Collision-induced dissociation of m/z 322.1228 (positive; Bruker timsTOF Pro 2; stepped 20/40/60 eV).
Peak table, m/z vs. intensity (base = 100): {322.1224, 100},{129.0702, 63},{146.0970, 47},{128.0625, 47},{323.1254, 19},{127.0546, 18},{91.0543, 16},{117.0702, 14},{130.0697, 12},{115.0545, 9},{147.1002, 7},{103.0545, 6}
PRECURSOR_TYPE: [M+H]+. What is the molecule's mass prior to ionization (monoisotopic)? 321.1147. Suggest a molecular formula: C15H19N3O3S. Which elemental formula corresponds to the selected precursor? C15H20N3O3S+. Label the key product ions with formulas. 146.0970 C10H12N+, 129.0702 C10H9+, 128.0625 C10H8+, 127.0546 C10H7+, 117.0702 C9H9+, 115.0545 C9H7+, 103.0545 C8H7+, 91.0543 C7H7+. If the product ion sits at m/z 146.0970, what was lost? C5H8N2O3S. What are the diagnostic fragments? 91.0543 = benzyl/tropylium. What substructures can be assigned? secondary amine; sulfonamide; benzene ring; pyrrolidine. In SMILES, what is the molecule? Cc1noc(C)c1S(=O)(=O)NC1CNCC1c1ccccc1.
